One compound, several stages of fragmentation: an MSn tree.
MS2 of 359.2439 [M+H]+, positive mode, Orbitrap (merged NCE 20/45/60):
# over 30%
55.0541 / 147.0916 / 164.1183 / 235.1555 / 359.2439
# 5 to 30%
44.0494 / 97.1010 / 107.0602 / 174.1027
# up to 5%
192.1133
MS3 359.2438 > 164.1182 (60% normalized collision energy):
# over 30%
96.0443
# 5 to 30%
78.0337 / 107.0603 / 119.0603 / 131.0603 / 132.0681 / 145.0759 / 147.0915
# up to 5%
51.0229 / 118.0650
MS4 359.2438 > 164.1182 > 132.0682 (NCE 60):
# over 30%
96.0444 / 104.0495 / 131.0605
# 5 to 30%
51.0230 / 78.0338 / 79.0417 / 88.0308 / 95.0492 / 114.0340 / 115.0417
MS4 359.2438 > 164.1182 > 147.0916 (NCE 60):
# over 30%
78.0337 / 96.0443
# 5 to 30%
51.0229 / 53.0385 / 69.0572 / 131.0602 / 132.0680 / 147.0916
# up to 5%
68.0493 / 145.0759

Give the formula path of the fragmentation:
C20H31N4O2+ -(C11H17NO2)-> C9H14N3+ -(CH6N)-> C8H8N2+
C20H31N4O2+ -(C11H17NO2)-> C9H14N3+ -(H3N)-> C9H11N2+
Formula	C20H30N4O2
Smiles	CC(NC(=O)CC1CCCCC1)C(=O)NC1CCN(c2ccccn2)C1
